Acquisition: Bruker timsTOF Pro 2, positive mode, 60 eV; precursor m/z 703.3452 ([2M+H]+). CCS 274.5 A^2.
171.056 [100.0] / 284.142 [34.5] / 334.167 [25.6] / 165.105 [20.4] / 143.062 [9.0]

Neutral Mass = 351.1695
Formula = C19H21N5O2
Groups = amide; alcohol; benzene ring; pyrazole
Smiles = c1cc(C(=O)NC2CC(Cn3cccn3)CC2O)cc(-c2ccn[nH]2)c1
